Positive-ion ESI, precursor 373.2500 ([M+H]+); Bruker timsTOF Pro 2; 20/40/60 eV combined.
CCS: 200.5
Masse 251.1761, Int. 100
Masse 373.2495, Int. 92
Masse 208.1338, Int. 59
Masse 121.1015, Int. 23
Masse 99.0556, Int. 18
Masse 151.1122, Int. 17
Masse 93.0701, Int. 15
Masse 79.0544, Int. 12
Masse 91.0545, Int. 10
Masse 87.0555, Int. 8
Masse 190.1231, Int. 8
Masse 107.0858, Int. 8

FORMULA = C22H32N2O3
FRAGMENTS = 251.1761 C14H23N2O2+; 208.1338 C12H18NO2+; 151.1122 C10H15O+; 121.1015 C9H13+; 99.0556 C4H7N2O+
SMILES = Cc1cc(C)cc(OCCNC(=O)N2CC3(CCOCC3)C3CCCC32)c1
